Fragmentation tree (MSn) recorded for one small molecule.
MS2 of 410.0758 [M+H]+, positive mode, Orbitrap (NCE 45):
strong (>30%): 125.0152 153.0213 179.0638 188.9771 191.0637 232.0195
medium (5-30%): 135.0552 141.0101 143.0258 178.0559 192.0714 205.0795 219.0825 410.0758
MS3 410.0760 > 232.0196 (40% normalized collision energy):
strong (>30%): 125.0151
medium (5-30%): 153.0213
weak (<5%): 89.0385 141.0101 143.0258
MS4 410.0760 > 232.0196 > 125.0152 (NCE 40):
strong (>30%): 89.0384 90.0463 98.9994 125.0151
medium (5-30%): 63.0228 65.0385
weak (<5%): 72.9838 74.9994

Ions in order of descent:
C18H21ClN3O2S2+ -(C9H10N2S)-> C9H11ClNO2S+ -(C2H5NO2S)-> C7H6Cl+
Proposed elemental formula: C18H20ClN3O2S2
Which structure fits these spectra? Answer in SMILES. O=S(=O)(NCCn1nc(C)c(-c2ccsc2)c1C)c1cccc(Cl)c1C
